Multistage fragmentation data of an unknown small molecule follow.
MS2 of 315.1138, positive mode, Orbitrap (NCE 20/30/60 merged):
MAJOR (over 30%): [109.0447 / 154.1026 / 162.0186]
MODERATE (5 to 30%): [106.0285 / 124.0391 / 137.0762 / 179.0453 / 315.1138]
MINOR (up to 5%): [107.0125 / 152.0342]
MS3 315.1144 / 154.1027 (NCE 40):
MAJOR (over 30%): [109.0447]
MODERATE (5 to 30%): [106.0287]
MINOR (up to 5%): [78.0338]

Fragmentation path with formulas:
C17H16FN2O3+, minus C8H3NO3 gives C9H13FN+
- Determine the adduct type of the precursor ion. [M+H]+
- What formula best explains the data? C17H15FN2O3
- Which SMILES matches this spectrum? CC(CNC(=O)c1cccc2[nH]c(=O)oc12)c1cccc(F)c1
